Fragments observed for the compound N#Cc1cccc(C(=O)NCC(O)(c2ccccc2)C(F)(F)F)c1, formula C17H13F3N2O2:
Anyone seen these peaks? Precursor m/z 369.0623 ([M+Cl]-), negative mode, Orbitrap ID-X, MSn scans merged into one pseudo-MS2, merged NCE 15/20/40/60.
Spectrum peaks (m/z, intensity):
333.084 | 49 [C17H12F3N2O2-]; 263.081 | 100; 245.071 | 9 [C16H9N2O-]; 236.070 | 7; 234.055 | 4; 160.040 | 65 [C9H6NO2-]; 157.040 | 4 [C9H5N2O-]; 132.045 | 11 [C8H6NO-]; 102.034 | 65 [C7H4N-]; 68.995 | 8 [CF3-]; 41.998 | 3 [CNO-]
